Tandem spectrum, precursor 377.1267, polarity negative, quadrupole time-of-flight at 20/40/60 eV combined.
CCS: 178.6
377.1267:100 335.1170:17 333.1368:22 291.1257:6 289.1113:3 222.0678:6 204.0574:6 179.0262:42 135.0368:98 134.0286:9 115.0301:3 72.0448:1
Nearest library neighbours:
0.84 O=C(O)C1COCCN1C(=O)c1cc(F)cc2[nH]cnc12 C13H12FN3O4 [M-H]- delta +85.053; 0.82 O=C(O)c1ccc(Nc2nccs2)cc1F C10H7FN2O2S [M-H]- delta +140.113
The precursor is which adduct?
[M-H]-
Formulas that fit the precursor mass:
C17H19FN4O5 (+0.1 ppm), C14H23ClF4N2O3 (+1.7 ppm), C16H22F3N2O3P (+5.2 ppm), C20H19ClN6 (-5.3 ppm), C17H19F5N2O2 (-7.1 ppm); 126 CHNOPSFCl formulas within 10 ppm
Molecular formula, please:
C17H19FN4O5
Product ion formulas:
335.1170 C15H16FN4O4-; 333.1368 C16H18FN4O3-; 291.1257 C14H16FN4O2-; 222.0678 C13H8N3O-; 204.0574 C10H7FN3O-; 135.0368 C7H4FN2-; 134.0286 C7H3FN2-; 115.0301 C7H3N2-
Please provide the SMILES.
CC(=O)N(CC(=O)O)CC1CN(C(=O)c2cc(F)cc3[nH]cnc23)CCO1
